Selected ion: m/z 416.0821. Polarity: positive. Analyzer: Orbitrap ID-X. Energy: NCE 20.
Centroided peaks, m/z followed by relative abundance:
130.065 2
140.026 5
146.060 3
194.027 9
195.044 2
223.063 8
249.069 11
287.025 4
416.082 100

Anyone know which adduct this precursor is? [M+H]+
Neutral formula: C20H18ClN3O3S
Proposed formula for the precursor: C20H19ClN3O3S+
Major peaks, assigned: 249.069 C12H13N2O2S+, 223.063 C11H12ClN2O+, 194.027 C9H8NO2S+
Name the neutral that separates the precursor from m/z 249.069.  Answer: C8H6ClNO
Can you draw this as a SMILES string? CN(C1CCN(c2ccccc2Cl)C1=O)S(=O)(=O)c1cccc2cnccc12
What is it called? N-[1-(2-chlorophenyl)-2-oxopyrrolidin-3-yl]-N-methylisoquinoline-5-sulfonamide
